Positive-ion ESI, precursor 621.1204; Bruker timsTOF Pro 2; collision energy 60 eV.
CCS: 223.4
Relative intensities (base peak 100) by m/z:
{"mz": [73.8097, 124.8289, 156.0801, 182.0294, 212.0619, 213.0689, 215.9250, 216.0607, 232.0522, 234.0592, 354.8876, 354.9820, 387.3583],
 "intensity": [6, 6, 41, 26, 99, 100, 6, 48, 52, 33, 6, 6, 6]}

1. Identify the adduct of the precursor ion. [2M+H]+
2. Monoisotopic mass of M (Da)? 310.0558
3. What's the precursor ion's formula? C24H29N8O4S4+
4. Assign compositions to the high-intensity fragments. 213.0689 C9H13N2O2S+
5. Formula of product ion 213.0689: C9H13N2O2S+
6. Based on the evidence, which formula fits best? C12H14N4O2S2
7. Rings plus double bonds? 8
8. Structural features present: aniline nitrogen; sulfonamide; benzene ring
9. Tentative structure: CNS(=O)(=O)c1ccc2c(c1)CCN2Cc1csnn1
10. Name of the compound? N-methyl-1-[(1,2,3-thiadiazol-4-yl)methyl]-2,3-dihydro-1H-indole-5-sulfonamide
